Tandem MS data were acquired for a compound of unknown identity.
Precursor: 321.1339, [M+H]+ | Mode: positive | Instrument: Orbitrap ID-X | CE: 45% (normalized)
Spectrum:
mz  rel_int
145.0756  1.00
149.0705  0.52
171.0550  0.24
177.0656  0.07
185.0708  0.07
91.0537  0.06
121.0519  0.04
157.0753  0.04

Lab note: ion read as [M+H]+, so M = 321.1339 - 1.0073 = 320.1266 Da.
Considering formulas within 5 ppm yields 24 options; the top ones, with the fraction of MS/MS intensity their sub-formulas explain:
C13H17ClN8 +0.5 ppm, 94%
C18H16N4O2 -2.2 ppm, 100%
C9H18FN8O2P -2.5 ppm, 100%
C11H13FN10O +2.6 ppm, 96%
Parsimony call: C18H16N4O2 (-2.2 ppm, RDBE 13) beats C9H18FN8O2P, which covers the fragments equally but needs more heteroatom kinds.
Taking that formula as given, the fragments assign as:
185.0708 C11H9N2O+, loss of C7H8N2O
177.0656 C9H9N2O2+, loss of C9H8N2
171.0550 C10H7N2O+, loss of C8H10N2O
157.0753 C10H9N2+, loss of C8H8N2O2
149.0705 C8H9N2O+, loss of C10H8N2O
145.0756 C9H9N2+, loss of C9H8N2O2
Bond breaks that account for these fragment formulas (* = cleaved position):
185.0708 *CC(=O)Nc1cccc2ncccc12
177.0656 *C(=O)Cn1nc(C2CC2)ccc1=O
171.0550 *C(=O)Nc1cccc2ncccc12
149.0705 *Cn1nc(C2CC2)ccc1=O
Result: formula C18H16N4O2, SMILES O=C(Cn1nc(C2CC2)ccc1=O)Nc1cccc2ncccc12
